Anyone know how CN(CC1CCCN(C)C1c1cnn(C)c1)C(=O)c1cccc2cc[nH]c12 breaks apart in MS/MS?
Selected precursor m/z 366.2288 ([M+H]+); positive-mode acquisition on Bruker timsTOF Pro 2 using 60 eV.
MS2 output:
116.050[1000] [C8H6N+], 144.045[817] [C9H6NO+], 130.066[403] [C9H8N+], 95.061[303] [C5H7N2+], 135.092[137] [C8H11N2+], 108.081[89] [C7H10N+], 94.066[87] [C6H8N+], 89.039[87], 120.069[73] [C7H8N2+], 119.061[58] [C7H7N2+], 77.039[39] [C6H5+], 107.073[39] [C7H9N+], 110.097[32] [C7H12N+], 106.066[31] [C7H8N+], 93.045[25] [C5H5N2+], 79.054[24] [C6H7+], 93.058[23] [C6H7N+], 103.055[20]
Ion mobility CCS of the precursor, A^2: 191.2
